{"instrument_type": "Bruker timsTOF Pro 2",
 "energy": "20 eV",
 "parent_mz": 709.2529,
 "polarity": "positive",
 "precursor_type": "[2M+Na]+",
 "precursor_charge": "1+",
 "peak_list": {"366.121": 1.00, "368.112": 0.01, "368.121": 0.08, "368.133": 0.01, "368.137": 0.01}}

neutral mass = 343.1314
formula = C13H21N5O4S
fragments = 366.121 C13H21N5NaO4S+
rdbe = 6
